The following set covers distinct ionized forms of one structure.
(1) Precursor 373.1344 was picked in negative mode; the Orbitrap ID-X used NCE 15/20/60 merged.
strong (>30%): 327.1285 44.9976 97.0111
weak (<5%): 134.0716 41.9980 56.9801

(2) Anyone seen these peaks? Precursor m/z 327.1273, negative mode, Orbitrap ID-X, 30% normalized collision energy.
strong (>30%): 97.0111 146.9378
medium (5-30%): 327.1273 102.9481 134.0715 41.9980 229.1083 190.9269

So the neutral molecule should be 328.1362 from 373.1344 as [M+HCOO]-; 328.1346 from 327.1273 as [M-H]-.
formula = C17H20N4OS
fragments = from the [M-H]- precursor, 229.1083 C12H13N4O-, 134.0715 C7H8N3-, 97.0111 C5H5S-, 41.9980 CNO-
name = N-(1-{5H,6H,7H-CYCLOPENTA[D]PYRIMIDIN-4-YL}PYRROLIDIN-3-YL)-5-METHYLTHIOPHENE-2-CARBOXAMIDE
smiles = Cc1ccc(C(=O)NC2CCN(c3ncnc4c3CCC4)C2)s1
